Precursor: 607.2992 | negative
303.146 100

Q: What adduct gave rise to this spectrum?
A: [2M-H]-
Q: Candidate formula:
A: C15H20N4O3
Q: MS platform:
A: Bruker timsTOF Pro 2
Q: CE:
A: 20 eV
Q: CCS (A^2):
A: 236.8
